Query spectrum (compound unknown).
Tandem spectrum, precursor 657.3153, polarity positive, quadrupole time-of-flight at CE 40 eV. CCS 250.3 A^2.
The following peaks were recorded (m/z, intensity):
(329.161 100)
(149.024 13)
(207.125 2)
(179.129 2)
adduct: [2M+H]+
neutral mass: 328.1535
fragments: 329.161 C17H21N4O3+, 149.024 C8H5O3+
formula: C17H20N4O3
groups: amide; benzene ring; piperidine
smiles: CCn1cnnc1C1CCN(C(=O)c2ccc3c(c2)OCO3)CC1
name: 1-(1,3-dioxaindane-5-carbonyl)-4-(4-ethyl-4H-1,2,4-triazol-3-yl)piperidine
